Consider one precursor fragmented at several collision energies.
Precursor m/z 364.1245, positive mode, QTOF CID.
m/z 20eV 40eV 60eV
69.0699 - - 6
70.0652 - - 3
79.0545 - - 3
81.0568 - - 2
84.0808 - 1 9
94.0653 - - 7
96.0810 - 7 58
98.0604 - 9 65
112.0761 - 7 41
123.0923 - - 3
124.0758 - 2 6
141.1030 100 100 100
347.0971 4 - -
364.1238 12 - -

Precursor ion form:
[M+H]+
Formula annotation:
C16H18FN5O2S
Enter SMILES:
NC(=O)C1CCN(Cc2nnc(C(=O)Nc3ccc(F)cc3)s2)CC1
